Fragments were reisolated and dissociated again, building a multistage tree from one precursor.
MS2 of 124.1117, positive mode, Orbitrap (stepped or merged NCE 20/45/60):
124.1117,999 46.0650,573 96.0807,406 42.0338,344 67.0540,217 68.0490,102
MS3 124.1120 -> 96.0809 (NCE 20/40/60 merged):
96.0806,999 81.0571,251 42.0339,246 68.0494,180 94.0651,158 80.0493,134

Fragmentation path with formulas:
C8H14N+ -(C2H4)-> C6H10N+
Adduct: [M+H-H2O]+
Formula: C8H15NO
Name: Tropine
Smiles: C12CCC(CC(O)C1)N2C
